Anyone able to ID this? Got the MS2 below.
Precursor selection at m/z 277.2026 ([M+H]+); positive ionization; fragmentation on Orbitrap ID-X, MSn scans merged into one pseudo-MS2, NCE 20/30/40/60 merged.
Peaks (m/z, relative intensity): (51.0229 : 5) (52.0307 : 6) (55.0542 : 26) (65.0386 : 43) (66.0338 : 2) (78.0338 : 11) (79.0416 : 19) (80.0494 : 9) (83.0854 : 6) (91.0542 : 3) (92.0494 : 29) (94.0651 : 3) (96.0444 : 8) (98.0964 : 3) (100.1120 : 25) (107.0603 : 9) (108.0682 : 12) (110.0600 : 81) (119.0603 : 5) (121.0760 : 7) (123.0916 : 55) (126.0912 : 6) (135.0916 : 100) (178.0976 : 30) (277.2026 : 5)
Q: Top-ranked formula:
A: C15H24N4O
Q: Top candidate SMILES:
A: CN(C)c1ncccc1CNC(=O)N1CCCCCC1
